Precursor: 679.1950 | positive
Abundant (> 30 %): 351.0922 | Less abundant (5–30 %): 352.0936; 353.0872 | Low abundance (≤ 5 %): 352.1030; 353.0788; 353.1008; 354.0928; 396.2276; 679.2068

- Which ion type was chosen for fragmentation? [2M+Na]+
- Which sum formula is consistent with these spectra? C13H20N4O2S2
- MS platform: Bruker timsTOF Pro 2
- Collision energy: 20 eV
- CCS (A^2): 261.4
